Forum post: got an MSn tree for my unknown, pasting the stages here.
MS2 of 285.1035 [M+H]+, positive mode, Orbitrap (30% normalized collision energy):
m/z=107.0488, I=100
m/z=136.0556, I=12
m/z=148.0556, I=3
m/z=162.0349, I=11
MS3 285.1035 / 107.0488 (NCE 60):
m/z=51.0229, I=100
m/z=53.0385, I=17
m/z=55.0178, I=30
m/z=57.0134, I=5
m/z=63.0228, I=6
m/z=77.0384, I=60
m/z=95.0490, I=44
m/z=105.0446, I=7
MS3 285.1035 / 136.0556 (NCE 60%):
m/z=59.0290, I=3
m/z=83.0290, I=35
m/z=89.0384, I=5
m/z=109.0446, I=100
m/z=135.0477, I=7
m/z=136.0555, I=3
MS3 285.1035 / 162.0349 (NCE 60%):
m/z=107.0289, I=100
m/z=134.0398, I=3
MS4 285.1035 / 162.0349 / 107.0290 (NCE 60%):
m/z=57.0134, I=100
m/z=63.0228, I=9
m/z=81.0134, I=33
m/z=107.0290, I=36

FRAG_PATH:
C16H14FN2O2+, minus C9H7FN2O gives C7H7O+
C16H14FN2O2+, minus C8H7NO2 gives C8H7FN+
C16H14FN2O2+, minus C7H9NO gives C9H5FNO+, minus C2HNO gives C7H4F+
Formula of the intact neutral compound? C16H13FN2O2. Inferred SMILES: O=C(NCc1cccc(O)c1)c1cc2cc(F)ccc2[nH]1.
